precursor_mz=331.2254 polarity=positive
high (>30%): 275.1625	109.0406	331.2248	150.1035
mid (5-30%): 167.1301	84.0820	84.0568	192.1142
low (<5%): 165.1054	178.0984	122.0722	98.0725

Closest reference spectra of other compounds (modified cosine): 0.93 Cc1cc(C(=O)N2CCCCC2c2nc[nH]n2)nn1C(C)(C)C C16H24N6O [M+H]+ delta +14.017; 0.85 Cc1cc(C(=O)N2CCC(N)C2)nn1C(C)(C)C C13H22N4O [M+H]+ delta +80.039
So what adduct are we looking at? [M+H]+
Proposed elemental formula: C17H26N6O
Which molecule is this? 1-(1-tert-butyl-5-methyl-1H-pyrazole-3-carbonyl)-2-(5-methyl-1H-1,2,4-triazol-3-yl)piperidine
Enter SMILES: Cc1nc(C2CCCCN2C(=O)c2cc(C)n(C(C)(C)C)n2)n[nH]1
Instrument: Bruker timsTOF Pro 2
Collision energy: 20/40/60 eV combined
Collision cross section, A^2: 183.6
